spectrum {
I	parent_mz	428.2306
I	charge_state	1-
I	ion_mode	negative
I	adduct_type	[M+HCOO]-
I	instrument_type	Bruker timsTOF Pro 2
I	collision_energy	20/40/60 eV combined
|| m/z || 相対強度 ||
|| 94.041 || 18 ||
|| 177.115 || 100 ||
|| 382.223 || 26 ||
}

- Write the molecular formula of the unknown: C21H29N5O2
- Can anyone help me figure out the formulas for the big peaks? 382.223 C21H28N5O2-, 177.115 C9H13N4-, 94.041 C4H4N3-
- NEUTRAL_LOSSES: CH2O2 (formic acid from the adduct) to 382.223
- Groups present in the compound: methoxy, urea, benzene ring, piperidine
- Molecule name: N-[4-(4-methoxyphenyl)butan-2-yl]-4-[(pyridazin-3-yl)amino]piperidine-1-carboxamide
- Tentative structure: COc1ccc(CCC(C)NC(=O)N2CCC(Nc3cccnn3)CC2)cc1
